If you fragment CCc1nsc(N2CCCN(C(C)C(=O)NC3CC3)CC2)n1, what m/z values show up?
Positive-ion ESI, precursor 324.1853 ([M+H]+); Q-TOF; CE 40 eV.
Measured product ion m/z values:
82.065:8 84.081:70 110.096:14 111.092:8 113.017:7 115.033:21 125.107:5 127.033:19 141.048:18 142.045:14 156.059:24 158.075:4 170.075:100 180.060:3 182.075:46 184.091:11 196.090:31 239.133:72 241.130:5
CCS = 171.4
